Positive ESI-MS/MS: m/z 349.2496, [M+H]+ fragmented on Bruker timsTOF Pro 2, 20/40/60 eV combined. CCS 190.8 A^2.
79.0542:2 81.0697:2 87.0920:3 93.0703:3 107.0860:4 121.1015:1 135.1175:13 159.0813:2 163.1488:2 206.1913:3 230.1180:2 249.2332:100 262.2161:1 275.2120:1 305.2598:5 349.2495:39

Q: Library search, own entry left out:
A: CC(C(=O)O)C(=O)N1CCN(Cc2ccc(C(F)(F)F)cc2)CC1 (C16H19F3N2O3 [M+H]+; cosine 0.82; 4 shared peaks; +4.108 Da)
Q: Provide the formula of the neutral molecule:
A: C20H32N2O3
Q: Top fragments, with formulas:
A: 305.2598 C19H33N2O+; 249.2332 C16H29N2+; 135.1175 C10H15+; 107.0860 C8H11+; 93.0703 C7H9+
Q: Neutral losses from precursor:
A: CO2 (carbon dioxide) to 305.2598
Q: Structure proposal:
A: CC(C(=O)O)C(=O)N1CCN(CCC23CC4CC(CC(C4)C2)C3)CC1
